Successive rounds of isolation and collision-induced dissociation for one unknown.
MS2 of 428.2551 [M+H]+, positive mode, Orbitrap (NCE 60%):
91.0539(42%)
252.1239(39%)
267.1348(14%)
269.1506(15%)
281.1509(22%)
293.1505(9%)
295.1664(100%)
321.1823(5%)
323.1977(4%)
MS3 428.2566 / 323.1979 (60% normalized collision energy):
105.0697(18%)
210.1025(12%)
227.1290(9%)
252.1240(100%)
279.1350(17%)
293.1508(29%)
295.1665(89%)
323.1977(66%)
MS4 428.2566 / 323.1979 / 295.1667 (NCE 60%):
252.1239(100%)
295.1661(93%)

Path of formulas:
C25H30N7+, minus C7H7N gives C18H23N6+, minus C2H4 gives C16H19N6+
Question: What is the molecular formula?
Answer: C25H29N7
Question: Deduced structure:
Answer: C1CN(Cc2ccccc2)CCN1c1nc(Nc2ccc(C)c(C)c2)c2cnn(C)c2n1
